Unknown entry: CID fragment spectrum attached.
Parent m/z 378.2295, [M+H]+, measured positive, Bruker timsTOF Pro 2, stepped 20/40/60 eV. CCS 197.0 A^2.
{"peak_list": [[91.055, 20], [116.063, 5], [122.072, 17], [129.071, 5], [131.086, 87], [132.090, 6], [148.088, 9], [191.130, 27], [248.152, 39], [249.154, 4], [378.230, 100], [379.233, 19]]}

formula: C22H27N5O
smiles: O=C1C(N2CCN(c3cnccn3)CC2)CCN1C1CCCc2ccccc21
